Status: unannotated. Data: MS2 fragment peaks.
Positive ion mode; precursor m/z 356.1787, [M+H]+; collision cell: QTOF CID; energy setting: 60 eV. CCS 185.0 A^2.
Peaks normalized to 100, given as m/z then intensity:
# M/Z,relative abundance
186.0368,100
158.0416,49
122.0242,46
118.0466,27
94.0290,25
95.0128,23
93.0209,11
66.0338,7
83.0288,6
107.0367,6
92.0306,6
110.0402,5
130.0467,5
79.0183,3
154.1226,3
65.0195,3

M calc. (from [M+H]+): 356.1787 - 1.0073 = 355.1714 Da
Only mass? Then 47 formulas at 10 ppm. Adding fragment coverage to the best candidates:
C10H23F2N9OS 0.0 ppm, 86%
C12H21N9O4 -0.6 ppm, 94%
C17H23F2N3O3 +1.9 ppm, 100%
C20H22FN3O2 +5.1 ppm, 88%
The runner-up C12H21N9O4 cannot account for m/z 110.0402, which C17H23F2N3O3 explains as C6H5FN+.
Formula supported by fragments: C17H23F2N3O3, +1.9 ppm, RDBE 7.
Product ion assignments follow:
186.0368 C8H6F2NO2+, loss of C9H18N2O
158.0416 C7H6F2NO+, loss of C10H18N2O2
122.0242 C6H4NO2+, loss of C11H20F2N2O
94.0290 C5H4NO+, loss of C12H20F2N2O2
93.0209 C5H3NO+, loss of C12H21F2N2O2
Candidate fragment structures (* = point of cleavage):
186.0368 *C(=O)c1ccc(OCC(F)F)nc1
158.0416 *c1ccc(OCC(F)F)nc1
122.0242 *Oc1ccc(C(*)=O)cn1
94.0290 *Oc1ccc(*)cn1
Correct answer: CC1C(N2CCOCC2)CCN1C(=O)c1ccc(OCC(F)F)nc1 with formula C17H23F2N3O3
